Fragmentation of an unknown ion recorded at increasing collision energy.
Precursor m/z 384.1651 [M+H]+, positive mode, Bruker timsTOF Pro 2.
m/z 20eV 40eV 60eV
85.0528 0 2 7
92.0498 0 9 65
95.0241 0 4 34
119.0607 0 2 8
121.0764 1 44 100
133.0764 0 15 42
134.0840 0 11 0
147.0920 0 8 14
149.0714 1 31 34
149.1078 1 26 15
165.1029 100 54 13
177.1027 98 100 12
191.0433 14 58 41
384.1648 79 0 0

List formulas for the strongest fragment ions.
191.0433 C7H6F3N2O+, 177.1027 C10H13N2O+, 149.1078 C9H13N2+, 149.0714 C8H9N2O+, 147.0920 C9H11N2+, 133.0764 C8H9N2+, 121.0764 C7H9N2+, 95.0241 C4H3N2O+
Predicted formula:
C17H20F3N5O2
Canonical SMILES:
O=C(NCc1cccnc1N1CCOCC1)c1cnn(CCC(F)(F)F)c1
